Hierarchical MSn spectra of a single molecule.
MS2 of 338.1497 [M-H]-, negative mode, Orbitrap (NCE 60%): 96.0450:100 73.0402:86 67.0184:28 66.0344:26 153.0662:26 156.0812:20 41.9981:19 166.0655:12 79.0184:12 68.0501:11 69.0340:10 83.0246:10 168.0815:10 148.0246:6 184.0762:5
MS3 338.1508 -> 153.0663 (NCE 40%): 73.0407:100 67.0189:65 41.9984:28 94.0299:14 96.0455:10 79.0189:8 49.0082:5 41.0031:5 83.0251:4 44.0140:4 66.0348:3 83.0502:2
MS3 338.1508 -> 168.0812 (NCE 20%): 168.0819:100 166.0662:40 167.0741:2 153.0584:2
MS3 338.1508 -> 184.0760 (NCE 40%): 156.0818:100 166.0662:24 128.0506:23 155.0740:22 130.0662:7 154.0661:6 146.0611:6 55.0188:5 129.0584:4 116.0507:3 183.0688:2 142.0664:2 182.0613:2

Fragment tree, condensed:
C19H20N3O3- -(C12H11NO)-> C7H9N2O2-
C19H20N3O3- -(C7H10N2O3)-> C12H10N-
C19H20N3O3- -(C7H10N2O2)-> C12H10NO-
What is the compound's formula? C19H21N3O3. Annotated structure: O=C(CCCc1c[nH]c2ccccc12)NCC(=O)NCc1ccco1.
